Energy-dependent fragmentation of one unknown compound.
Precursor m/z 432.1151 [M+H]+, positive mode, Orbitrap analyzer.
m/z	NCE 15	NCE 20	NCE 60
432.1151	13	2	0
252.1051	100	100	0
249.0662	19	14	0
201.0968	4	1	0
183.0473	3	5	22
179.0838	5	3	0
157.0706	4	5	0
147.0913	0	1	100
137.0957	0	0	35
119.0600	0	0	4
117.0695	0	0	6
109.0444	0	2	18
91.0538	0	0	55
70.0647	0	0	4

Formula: C21H22ClN3O3S
Name: 3-(4-CHLOROPHENYL)-5-[1-(4-PROPYLBENZENESULFONYL)PYRROLIDIN-2-YL]-1,2,4-OXADIAZOLE
Smiles: CCCc1ccc(S(=O)(=O)N2CCCC2c2nc(-c3ccc(Cl)cc3)no2)cc1
